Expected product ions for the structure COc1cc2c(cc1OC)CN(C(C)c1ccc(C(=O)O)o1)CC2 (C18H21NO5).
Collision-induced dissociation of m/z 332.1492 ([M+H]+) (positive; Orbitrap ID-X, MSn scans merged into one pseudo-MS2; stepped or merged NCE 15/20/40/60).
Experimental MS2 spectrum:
# STRONG [30-100%]
93.0333 / 139.0389 / 165.0912 / 194.1177
# MEDIUM [5-30%]
65.0385 / 95.0490 / 147.0678 / 192.1020
